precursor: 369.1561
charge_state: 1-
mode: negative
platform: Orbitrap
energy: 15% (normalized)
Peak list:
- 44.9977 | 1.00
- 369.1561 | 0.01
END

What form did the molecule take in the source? [M+HCOO]-
Empirical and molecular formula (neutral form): C18H20N4O2
Proposed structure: O=C(NCCc1ccccc1)NCCn1cc(-c2ccco2)cn1
